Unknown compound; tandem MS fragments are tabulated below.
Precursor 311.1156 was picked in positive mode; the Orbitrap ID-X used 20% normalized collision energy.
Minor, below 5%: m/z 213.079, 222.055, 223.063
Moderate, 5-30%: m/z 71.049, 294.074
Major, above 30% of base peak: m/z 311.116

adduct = [M+H]+
neutral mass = 310.1084
precursor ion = C15H20ClN2O3+
formula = C15H19ClN2O3
groups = amide; aniline nitrogen; benzene ring; morpholine; aryl chloride
smiles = c1(N2CCOCC2)cc(Cl)ccc1NC(=O)C1CCCO1
